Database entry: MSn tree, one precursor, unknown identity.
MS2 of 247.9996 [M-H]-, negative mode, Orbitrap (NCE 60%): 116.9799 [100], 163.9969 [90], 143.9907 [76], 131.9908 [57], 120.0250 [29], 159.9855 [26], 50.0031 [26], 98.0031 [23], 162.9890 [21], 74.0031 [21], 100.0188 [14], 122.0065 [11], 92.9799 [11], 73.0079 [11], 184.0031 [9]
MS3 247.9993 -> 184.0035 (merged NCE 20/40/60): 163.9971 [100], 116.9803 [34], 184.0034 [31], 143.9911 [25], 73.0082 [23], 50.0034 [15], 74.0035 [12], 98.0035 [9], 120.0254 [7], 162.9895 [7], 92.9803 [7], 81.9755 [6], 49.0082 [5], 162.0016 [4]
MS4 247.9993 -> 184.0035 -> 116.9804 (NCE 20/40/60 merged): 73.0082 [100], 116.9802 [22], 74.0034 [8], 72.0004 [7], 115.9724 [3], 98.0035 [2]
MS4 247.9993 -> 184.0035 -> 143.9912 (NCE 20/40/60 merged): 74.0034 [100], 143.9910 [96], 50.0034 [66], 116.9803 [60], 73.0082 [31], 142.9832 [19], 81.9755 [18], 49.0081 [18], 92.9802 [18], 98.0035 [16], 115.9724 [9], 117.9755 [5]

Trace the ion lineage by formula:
C9H5F3NO2S- -(CHFO2)-> C8H4F2NS- -(CH3F2N)-> C7HS-
C9H5F3NO2S- -(CHFO2)-> C8H4F2NS- -(F2H2)-> C8H2NS-
Q: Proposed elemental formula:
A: C9H6F3NO2S
Q: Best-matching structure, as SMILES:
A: c1csc2cc(C(=O)O)n(CC(F)(F)F)c12
